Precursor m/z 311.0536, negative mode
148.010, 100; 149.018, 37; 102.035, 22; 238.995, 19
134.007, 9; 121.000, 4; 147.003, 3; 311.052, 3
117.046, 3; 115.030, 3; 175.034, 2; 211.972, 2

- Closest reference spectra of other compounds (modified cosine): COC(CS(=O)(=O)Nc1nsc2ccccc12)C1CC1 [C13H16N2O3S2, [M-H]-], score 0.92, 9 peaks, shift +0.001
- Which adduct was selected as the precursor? [M-H]-
- Neutral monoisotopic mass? 312.0602
- Possible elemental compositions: C13H16N2O3S2 (+2.1 ppm), C10H15ClF2N4OS (-4.6 ppm), C21H9FO2 (+7.1 ppm), C11H15F3N2OS2 (+9.9 ppm); 74 CHNOPSFCl formulas within 10 ppm
- Top-ranked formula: C13H16N2O3S2
- Ion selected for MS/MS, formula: C13H15N2O3S2-
- Tentative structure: O=S(=O)(CCOCC1CC1)Nc1nsc2ccccc12
- Instrument: Bruker timsTOF Pro 2
- Collision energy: 40 eV
- CCS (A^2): 171.9
